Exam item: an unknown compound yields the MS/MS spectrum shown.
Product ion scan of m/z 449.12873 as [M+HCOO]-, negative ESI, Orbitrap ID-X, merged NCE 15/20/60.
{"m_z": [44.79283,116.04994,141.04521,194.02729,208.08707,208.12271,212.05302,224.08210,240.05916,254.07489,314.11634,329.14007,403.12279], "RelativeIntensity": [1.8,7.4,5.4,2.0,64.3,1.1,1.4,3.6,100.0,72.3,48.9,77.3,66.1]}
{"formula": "C22H20N4O2S", "smiles": "COc1ccc(NC(=O)CSc2cc(C)nc3c(-c4ccccc4)cnn23)cc1"}
